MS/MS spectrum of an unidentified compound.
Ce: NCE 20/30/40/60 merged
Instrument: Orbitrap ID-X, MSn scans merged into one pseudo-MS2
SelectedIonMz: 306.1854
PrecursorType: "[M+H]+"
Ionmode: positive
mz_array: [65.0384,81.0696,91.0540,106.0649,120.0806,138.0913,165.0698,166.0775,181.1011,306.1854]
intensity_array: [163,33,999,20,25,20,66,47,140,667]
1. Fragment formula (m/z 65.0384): C5H5+
2. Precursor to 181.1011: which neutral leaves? C7H11NO
3. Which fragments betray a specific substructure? 91.0540 = benzyl/tropylium
4. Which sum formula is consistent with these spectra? C21H23NO
5. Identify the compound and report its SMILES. C1C=CCC(C(=O)N(Cc2ccccc2)Cc2ccccc2)C1
